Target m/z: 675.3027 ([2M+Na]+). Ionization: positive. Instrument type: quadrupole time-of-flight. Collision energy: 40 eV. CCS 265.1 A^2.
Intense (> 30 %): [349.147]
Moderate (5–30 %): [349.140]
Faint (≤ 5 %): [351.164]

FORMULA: C15H20F2N4O2
